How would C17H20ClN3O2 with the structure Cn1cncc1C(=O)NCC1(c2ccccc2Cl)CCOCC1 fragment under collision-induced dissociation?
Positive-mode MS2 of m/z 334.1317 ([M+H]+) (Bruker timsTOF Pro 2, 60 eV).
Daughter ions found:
Big peaks (>30%) at m/z 81.045	82.053.
Mid-size peaks (5-30%) at m/z 95.061	96.056	96.069	109.040	125.016.
Small peaks (<5%) at m/z 94.041	110.048	126.067	129.070.
